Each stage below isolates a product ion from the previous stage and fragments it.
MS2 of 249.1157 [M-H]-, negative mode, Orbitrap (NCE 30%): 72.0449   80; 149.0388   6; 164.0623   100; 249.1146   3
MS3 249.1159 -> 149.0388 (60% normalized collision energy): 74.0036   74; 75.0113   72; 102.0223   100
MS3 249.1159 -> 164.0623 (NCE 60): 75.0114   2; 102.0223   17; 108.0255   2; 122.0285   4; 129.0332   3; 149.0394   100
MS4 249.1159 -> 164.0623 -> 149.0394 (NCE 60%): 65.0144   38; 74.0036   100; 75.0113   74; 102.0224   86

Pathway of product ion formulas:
C12H14FN4O- -(C4H7NO)-> C8H7FN3- -(CH3)-> C7H4FN3-
1. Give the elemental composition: C12H15FN4O
2. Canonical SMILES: CNC(=O)CCNc1nc2ccc(F)cc2n1C
